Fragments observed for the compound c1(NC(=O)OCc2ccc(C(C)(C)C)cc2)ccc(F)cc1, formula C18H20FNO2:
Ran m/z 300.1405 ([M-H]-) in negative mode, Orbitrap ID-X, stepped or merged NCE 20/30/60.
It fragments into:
ABUNDANT: 149.096 [C10H13O-] 242.134 [C16H17FN-] 300.140 [C18H19FNO2-]
LESS ABUNDANT: 111.024
